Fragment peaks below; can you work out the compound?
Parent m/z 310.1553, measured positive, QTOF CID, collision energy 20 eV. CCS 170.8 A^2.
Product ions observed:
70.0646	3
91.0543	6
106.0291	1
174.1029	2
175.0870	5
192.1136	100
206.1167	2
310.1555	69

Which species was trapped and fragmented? [M+H]+. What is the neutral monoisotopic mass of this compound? 309.1477. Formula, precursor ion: C18H20N3O2+. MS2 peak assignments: 192.1136 C10H14N3O+; 175.0870 C10H11N2O+; 91.0543 C7H7+; 70.0646 C4H8N+. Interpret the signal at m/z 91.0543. C7H7+. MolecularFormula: C18H19N3O2. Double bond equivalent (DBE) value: 11. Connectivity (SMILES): O=C(NC1CCN(C(=O)Cc2ccccc2)C1)c1ccncc1. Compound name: N-[1-(2-phenylacetyl)pyrrolidin-3-yl]pyridine-4-carboxamide.
